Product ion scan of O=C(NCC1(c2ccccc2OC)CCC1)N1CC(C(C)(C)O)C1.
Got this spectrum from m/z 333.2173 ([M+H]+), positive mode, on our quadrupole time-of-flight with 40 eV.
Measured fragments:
Major (over 30%) at m/z 91.054 [C7H7+] / 121.065 [C8H9O+].
Moderate (5 to 30%) at m/z 69.070 [C5H9+] / 73.040 [C2H5N2O+] / 81.070 [C6H9+] / 93.070 [C7H9+] / 95.049 [C6H7O+] / 175.113 [C12H15O+].
CCS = 180.5
